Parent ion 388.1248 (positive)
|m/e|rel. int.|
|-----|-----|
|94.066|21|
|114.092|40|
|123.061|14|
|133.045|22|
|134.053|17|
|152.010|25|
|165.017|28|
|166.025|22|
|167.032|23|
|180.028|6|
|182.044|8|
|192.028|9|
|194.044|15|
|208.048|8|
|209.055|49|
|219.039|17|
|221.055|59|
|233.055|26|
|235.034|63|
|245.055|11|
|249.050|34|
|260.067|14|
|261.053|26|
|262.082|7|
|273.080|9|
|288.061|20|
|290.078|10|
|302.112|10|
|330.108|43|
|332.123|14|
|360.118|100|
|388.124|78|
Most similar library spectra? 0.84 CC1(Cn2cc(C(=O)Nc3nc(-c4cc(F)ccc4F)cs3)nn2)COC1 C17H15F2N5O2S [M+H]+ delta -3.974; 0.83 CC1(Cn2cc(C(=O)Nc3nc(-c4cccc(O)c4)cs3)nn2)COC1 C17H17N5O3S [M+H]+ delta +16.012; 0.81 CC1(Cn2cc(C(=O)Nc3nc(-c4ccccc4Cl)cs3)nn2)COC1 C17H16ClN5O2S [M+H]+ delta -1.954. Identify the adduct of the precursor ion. [M+H]+. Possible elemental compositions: C18H18FN5O2S (+2.6 ppm), C13H24ClF5NO2P (+5.7 ppm), C13H18F5N5OS (+5.9 ppm), C11H19F2N5O8 (-6.8 ppm), C13H23ClFN3O7 (-8.6 ppm); 128 CHNOPSFCl formulas within 10 ppm. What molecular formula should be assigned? C18H18FN5O2S. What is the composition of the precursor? C18H19FN5O2S+. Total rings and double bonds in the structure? 12. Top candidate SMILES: Cc1sc(NC(=O)c2cn(CC3(C)COC3)nn2)nc1-c1ccc(F)cc1. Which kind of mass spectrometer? Bruker timsTOF Pro 2. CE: 20/40/60 eV combined. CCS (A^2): 199.7.
